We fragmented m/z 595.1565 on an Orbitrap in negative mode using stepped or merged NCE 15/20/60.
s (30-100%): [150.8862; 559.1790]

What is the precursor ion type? [M+Cl]-
Best-fit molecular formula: C30H26F2N4O5
Which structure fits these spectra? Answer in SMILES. CCOc1cn(-c2ccc(F)cc2C)nc1C(=O)Nc1ccc(Oc2ccnc3cc(OC)c(OC)cc23)c(F)c1
